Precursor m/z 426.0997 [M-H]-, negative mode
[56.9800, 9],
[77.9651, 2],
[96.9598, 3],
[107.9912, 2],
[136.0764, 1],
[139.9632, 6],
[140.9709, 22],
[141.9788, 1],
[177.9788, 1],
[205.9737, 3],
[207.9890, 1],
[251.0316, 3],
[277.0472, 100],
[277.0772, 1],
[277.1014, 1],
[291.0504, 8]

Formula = C18H25N3O3S3
Fragments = 277.0472 C13H13N2OS2-
Name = 4-[4-METHYL-5-(PYRROLIDINE-1-CARBONYL)-1,3-THIAZOL-2-YL]-N-(2-METHYLBUTAN-2-YL)THIOPHENE-2-SULFONAMIDE
Smiles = N(C(C)(C)CC)S(=O)(=O)c1cc(-c2nc(C)c(C(=O)N3CCCC3)s2)cs1
Instrument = Orbitrap ID-X
Collision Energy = 60% (normalized)
